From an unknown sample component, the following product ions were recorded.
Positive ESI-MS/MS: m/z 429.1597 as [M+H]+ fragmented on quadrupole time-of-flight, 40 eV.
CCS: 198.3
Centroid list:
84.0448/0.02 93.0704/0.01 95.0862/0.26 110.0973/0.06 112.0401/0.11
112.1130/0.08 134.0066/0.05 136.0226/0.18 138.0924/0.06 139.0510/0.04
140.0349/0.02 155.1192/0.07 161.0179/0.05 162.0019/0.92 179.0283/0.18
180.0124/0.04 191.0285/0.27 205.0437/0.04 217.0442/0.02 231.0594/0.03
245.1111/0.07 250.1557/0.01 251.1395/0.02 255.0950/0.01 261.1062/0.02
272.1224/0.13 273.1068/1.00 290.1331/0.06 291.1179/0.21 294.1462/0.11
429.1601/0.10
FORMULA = C21H24N4O4S
NAME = N-[1-(1,3-benzothiazole-2-carbonyl)azocan-3-yl]-2-(2,5-dioxopyrrolidin-1-yl)acetamide
SMILES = O=C(CN1C(=O)CCC1=O)NC1CCCCCN(C(=O)c2nc3ccccc3s2)C1
